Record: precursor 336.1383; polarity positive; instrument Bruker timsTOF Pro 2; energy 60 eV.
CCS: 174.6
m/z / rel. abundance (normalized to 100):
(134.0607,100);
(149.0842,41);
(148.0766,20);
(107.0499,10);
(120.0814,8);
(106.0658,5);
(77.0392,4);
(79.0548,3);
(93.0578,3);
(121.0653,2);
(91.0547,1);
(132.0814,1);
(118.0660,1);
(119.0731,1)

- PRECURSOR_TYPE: [M+H]+
- Note: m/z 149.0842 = C9H11NO+
- Any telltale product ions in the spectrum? 77.0392 = phenyl
- Provide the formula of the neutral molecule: C16H21N3O3S
- SMILES: Cc1ccc2c(c1)OCCN2S(=O)(=O)c1cn(CC(C)C)cn1
